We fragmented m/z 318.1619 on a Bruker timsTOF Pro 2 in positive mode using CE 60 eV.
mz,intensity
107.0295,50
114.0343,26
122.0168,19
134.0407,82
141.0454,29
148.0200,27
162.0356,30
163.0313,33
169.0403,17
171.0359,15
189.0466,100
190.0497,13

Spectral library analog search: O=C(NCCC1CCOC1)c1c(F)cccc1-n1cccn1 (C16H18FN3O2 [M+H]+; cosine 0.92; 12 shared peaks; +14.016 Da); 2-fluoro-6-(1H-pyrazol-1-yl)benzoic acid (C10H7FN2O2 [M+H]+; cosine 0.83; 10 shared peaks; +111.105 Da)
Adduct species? [M+H]+
What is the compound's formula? C17H20FN3O2
Which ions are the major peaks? 189.0466 C10H6FN2O+; 171.0359 C10H4FN2+; 162.0356 C9H5FNO+; 148.0200 C8H3FNO+; 134.0407 C8H5FN+; 107.0295 C7H4F+
What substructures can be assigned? amide; benzene ring; pyrazole; aryl fluoride
Molecular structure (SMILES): CC1(C)CC(NC(=O)c2c(F)cccc2-n2cccn2)CCO1
Proper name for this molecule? N-(2,2-dimethyloxan-4-yl)-2-fluoro-6-(1H-pyrazol-1-yl)benzamide
